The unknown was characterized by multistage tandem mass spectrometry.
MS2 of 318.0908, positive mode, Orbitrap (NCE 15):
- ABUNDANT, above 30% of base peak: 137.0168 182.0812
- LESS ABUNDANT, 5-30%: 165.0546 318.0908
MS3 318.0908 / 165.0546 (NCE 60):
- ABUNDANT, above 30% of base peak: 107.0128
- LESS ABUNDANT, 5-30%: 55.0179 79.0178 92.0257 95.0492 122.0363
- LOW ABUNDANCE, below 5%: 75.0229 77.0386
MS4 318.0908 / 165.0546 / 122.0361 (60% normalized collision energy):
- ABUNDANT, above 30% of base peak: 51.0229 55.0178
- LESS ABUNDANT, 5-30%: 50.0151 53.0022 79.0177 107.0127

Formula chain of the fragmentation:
C15H16N3O3S+, minus C6H7N3S gives C9H9O3+, minus C2H3O gives C7H6O2+
- Which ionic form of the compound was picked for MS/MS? [M+H]+
- Identify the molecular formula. C15H15N3O3S
- Can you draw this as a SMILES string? COc1cccc(OC)c1C(=O)NC(=S)Nc1cccnc1
- Substance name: 2,6-dimethoxy-N-(pyridin-3-ylcarbamothioyl)benzamide
